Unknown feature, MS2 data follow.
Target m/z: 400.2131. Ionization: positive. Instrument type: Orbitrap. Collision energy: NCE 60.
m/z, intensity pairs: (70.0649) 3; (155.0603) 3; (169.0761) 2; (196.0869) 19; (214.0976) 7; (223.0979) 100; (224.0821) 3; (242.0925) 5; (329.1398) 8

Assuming [M+H]+, what neutral mass results? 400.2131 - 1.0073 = 399.2058 Da.
With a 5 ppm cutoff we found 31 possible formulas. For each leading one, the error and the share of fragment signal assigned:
C24H25N5O -0.2 ppm, 96%
C18H30ClF4N3 -1.5 ppm, 77%
C21H26FN5O2 -3.1 ppm, 95%
With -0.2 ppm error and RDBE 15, C24H25N5O fits the fragments better than the alternatives.
Main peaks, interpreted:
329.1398 C20H17N4O+, loss of pyrrolidine (C4H9N)
223.0979 C13H11N4+, loss of C11H15NO
Fragment-to-structure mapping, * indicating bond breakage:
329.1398 *Cc1ccc(-n2c(C)nc3c(cnn3-c3ccc(C)cc3)c2=O)cc1
Confirmed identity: 6-methyl-1-(4-methylphenyl)-5-[4-(1-pyrrolidinylmethyl)phenyl]-1,5-dihydro-4H-pyrazolo[3,4-d]pyrimidin-4-one, C24H25N5O, Cc1ccc(-n2ncc3c(=O)n(-c4ccc(CN5CCCC5)cc4)c(C)nc32)cc1
